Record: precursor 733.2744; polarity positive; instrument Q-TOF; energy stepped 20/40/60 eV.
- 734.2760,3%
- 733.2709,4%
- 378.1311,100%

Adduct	[2M+Na]+
Formula	C20H21NO5
